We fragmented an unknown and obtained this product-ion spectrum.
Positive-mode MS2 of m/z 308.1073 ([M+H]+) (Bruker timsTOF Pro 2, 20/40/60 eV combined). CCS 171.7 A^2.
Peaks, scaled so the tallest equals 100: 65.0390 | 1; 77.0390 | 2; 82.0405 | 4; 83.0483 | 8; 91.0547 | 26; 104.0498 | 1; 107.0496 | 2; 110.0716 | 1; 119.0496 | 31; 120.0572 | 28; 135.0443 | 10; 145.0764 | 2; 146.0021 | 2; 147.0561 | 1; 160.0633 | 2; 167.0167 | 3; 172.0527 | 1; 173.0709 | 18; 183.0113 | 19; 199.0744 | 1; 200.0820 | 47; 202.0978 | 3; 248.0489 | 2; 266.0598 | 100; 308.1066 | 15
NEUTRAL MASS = 307.0991
PRECURSOR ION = C14H18N3O3S+
FRAGMENTS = 266.0598 C11H12N3O3S+; 119.0496 C8H7O+; 91.0547 C7H7+
NEUTRAL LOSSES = C3H6 (propene) to 266.0598
FORMULA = C14H17N3O3S
SMILES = CC(C)n1nccc1NS(=O)(=O)c1ccc2c(c1)CCO2
